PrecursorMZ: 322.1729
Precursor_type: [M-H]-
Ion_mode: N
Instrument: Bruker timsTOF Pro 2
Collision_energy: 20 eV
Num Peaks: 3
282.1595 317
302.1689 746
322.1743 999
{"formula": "C17H23F2N3O", "smiles": "O=C(NC(c1ccccc1)C(F)F)N1CCN(C2CCC2)CC1"}
